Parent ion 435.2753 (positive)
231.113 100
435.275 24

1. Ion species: [M+H]+
2. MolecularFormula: C26H34N4O2
3. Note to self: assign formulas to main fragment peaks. 231.113 C13H15N2O2+
4. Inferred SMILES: NC(=O)C1CCCN(c2ccc(C(=O)NC3CCN(CCc4ccccc4)CC3)cc2)C1
5. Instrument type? Orbitrap ID-X
6. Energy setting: NCE 20
